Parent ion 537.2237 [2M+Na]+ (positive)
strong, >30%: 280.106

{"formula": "C14H15N3O2", "precursor_ion": "C28H30N6NaO4+", "instrument": "Bruker timsTOF Pro 2", "collision_energy": "40 eV", "ccs": "224.3"}
